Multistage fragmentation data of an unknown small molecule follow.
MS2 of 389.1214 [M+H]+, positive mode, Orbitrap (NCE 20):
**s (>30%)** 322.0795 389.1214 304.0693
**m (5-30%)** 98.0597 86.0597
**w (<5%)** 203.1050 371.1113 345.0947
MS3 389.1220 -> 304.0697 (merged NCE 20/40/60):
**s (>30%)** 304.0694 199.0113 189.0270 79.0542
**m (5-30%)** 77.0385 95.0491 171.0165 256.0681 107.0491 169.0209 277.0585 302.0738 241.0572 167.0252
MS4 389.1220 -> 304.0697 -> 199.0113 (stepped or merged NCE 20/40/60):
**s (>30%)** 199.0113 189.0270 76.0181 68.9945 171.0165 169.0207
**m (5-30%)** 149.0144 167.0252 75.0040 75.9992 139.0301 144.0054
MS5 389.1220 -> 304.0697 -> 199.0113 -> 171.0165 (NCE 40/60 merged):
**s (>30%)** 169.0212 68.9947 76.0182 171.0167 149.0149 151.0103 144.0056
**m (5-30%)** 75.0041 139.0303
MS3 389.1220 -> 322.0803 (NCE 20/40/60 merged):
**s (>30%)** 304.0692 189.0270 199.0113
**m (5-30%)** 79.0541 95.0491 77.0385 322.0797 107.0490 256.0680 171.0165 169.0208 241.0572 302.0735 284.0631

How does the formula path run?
C19H16F3N4O2+ -(C4H7NO)-> C15H9F3N3O+ -(C7H7N)-> C8H2F3N2O+ -(CO)-> C7H2F3N2+
C19H16F3N4O2+ -(C4H5N)-> C15H11F3N3O2+
- Proposed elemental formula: C19H15F3N4O2
- SMILES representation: c1(C(=O)Nc2cccc(CN3CCCC3=O)c2)cnc(C(F)(F)F)c(C#N)c1
